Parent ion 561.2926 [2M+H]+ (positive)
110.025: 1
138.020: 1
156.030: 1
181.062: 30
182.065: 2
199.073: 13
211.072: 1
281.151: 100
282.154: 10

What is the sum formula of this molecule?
C14H20N2O4
Q: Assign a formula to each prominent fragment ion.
281.151 C14H21N2O4+; 199.073 C8H11N2O4+; 181.062 C8H9N2O3+
Translate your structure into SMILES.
CC(C)CC1COCCN1C(=O)c1cc(O)cc(O)n1
Instrument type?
Bruker timsTOF Pro 2
CE:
40 eV
CCS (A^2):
233.9
